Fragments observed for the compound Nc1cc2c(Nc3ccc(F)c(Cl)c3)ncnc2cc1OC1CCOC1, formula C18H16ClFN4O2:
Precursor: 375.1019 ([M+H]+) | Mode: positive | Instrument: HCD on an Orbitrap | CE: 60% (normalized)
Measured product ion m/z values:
(305.060,100) C14H11ClFN4O+;(288.034,3) C14H8ClFN3O+;(278.049,2);(277.065,4) C13H11ClFN4+;(270.091,6);(269.083,16) C14H10FN4O+;(160.050,5) C8H6N3O+;(135.055,3)
